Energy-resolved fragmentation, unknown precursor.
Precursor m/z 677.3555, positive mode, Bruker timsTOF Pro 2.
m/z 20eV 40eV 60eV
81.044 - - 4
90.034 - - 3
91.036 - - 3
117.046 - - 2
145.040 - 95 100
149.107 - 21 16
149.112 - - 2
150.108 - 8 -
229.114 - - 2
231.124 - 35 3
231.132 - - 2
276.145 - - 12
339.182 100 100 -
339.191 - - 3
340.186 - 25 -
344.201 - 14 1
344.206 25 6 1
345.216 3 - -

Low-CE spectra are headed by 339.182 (C19H23N4O2+); high-CE spectra are headed by 145.040 (C8H5N2O+).
adduct: [2M+H]+
fragments: 339.182 C19H23N4O2+; 231.124 C12H15N4O+; 149.107 C9H13N2+; 145.040 C8H5N2O+
formula: C19H22N4O2
smiles: O=C(CC1C=CCC1)N1CCN(C(=O)c2ccc3[nH]cnc3c2)CC1
